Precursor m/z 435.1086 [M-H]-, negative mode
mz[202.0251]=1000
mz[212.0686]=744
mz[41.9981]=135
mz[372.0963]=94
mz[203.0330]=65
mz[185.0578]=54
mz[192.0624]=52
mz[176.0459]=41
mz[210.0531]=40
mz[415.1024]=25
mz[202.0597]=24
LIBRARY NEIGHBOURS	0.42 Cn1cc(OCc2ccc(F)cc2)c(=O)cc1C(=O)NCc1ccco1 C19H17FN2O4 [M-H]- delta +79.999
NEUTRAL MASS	436.1159
FORMULA	C20H16F4N4O3
PRECURSOR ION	C20H15F4N4O3-
FRAGMENTS	212.0686 C11H9F3N-, 210.0531 C11H7F3N-, 192.0624 C11H8F2N-, 185.0578 C10H8F3-, 176.0459 C8H6N3O2-, 41.9981 CNO-
DIAGNOSTIC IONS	41.9981 = cyanate
SMILES	Cc1cc(C(=O)N2CCC(F)(c3cccc(C(F)(F)F)c3)C2)nc2[nH]c(=O)[nH]c(=O)c12
INSTRUMENT	Orbitrap ID-X
COLLISION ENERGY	NCE 45%
